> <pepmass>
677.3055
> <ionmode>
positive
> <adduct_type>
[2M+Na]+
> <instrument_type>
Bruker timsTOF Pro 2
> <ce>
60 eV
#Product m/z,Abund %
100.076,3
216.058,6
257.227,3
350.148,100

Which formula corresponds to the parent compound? C18H21N3O3
Peak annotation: 350.148 C18H21N3NaO3+
Identify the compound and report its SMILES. Cc1noc(C)c1C(=O)NC(Cc1ccccc1)C(=O)NC1CC1
